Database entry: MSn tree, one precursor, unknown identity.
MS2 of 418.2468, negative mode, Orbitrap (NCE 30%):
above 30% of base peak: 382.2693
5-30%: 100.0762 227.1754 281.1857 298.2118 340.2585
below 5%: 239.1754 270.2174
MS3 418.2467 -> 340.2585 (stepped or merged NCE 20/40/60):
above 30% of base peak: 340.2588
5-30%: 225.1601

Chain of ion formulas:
C20H37ClN3O4- -(C2H3ClO)-> C18H34N3O3-
1. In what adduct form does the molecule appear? [M+Cl]-
2. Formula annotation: C20H37N3O4
3. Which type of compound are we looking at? Carboxylic acids and derivatives / Amino acids, peptides, and analogues
4. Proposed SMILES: CCCCC(C=O)NC(=O)C(CC(C)C)NC(=O)C(CC(C)C)NC(C)=O
5. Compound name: Calpain inhibitor I
